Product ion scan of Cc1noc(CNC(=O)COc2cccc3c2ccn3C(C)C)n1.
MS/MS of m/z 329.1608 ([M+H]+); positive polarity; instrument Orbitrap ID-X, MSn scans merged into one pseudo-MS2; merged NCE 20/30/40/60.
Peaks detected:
+++ (above 30% of base peak): 118.0650	188.1069	216.1019	311.1505	329.1599	104.0493	132.0442	91.0541
